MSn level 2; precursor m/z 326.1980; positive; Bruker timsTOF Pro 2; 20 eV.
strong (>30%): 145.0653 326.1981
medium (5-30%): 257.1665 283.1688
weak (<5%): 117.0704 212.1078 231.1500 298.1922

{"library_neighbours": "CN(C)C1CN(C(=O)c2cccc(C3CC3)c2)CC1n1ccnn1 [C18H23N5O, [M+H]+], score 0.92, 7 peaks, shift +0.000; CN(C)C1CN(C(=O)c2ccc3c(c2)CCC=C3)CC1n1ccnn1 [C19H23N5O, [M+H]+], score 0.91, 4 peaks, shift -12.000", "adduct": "[M+H]+", "formula": "C18H23N5O", "smiles": "CN(C)C1CN(C(=O)c2cccc3c2CCC3)CC1n1ccnn1"}
